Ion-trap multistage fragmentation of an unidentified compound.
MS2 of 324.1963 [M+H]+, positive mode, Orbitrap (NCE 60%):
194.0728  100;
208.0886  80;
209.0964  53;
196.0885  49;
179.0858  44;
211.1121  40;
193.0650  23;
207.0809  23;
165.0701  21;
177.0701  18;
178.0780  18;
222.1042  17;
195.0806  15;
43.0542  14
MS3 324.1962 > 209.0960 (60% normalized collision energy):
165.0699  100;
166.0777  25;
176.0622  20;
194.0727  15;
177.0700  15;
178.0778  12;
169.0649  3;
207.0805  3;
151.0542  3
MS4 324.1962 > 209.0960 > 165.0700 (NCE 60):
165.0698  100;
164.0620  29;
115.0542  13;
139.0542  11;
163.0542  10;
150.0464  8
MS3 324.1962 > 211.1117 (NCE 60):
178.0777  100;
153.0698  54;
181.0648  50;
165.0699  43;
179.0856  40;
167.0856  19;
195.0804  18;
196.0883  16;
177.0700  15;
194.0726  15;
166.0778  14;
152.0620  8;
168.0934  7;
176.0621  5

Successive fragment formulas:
C21H26NO2+ -(C6H13NO)-> C15H13O+ -(C2H4O)-> C13H9+
C21H26NO2+ -(C6H11NO)-> C15H15O+
What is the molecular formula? C21H25NO2
What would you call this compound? 1-[5-(4-METHOXYPHENYL)-1-METHYL-1,2,3,4-TETRAHYDROISOQUINOLIN-2-YL]BUTAN-1-ONE
Compound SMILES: CCCC(=O)N1CCc2c(-c3ccc(OC)cc3)cccc2C1C
